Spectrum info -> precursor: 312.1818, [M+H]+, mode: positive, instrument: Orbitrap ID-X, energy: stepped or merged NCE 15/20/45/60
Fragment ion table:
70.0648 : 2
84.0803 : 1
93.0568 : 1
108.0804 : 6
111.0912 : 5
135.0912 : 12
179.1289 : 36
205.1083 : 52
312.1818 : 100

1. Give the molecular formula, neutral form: C17H21N5O
2. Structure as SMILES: Cc1cccc(NC(=O)Nc2cc(N3CCCCC3)ncn2)c1
